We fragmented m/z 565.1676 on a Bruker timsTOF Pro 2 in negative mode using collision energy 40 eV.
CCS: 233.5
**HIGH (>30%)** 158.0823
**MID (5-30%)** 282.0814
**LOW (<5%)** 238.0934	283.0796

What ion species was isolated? [2M-H]-. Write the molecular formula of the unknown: C13H17NO4S. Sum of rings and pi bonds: 6. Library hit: 2-[N-(oxan-4-yl)-2-(thiophen-2-yl)acetamido]acetic acid. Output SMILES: c1csc(CC(=O)N(CC(=O)O)C2CCOCC2)c1.
